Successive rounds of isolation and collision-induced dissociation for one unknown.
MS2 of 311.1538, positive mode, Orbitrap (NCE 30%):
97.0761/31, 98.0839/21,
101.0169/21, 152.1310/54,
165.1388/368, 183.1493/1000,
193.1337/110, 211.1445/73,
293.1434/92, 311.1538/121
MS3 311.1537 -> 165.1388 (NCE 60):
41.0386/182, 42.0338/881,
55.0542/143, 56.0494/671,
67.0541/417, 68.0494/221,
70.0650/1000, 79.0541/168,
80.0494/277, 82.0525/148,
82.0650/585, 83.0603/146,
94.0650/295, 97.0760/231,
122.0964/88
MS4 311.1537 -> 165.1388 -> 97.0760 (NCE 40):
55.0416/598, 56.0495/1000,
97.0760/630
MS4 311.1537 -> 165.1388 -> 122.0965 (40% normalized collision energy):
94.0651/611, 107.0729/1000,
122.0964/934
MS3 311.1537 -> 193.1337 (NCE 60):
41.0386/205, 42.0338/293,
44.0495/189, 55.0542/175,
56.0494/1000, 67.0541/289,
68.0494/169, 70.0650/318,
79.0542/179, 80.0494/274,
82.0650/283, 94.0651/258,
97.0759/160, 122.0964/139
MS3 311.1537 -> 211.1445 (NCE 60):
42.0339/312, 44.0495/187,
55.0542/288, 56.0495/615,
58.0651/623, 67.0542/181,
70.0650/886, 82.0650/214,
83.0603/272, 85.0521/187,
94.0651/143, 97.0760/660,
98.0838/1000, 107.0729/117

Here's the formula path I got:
C14H23N4O2S+ -(C4H6N2O2S)-> C10H17N2+ -(C5H8)-> C5H9N2+
C14H23N4O2S+ -(C4H6N2O2S)-> C10H17N2+ -(C2H5N)-> C8H12N+
C14H23N4O2S+ -(C3H6N2OS)-> C11H17N2O+
C14H23N4O2S+ -(C3H4N2S)-> C11H19N2O2+
adduct: [M+H]+
formula: C14H22N4O2S
smiles: O=C(CN1CCN(CC(O)C2CC2)CC1)Nc1nccs1
